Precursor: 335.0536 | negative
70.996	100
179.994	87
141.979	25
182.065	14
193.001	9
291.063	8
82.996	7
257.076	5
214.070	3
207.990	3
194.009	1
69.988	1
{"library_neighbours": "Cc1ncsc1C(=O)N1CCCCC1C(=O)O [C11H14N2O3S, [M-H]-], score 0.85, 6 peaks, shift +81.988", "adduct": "[M-H]-", "formula": "C15H16N2O3S2", "precursor_ion": "C15H15N2O3S2-", "fragments": "291.063 C14H15N2OS2-, 179.994 C8H6NS2-, 82.996 C4H3S-", "smiles": "Cc1nc(-c2cccs2)sc1C(=O)N1CCCCC1C(=O)O", "instrument": "Bruker timsTOF Pro 2", "collision_energy": "40 eV", "ccs": "182.1"}
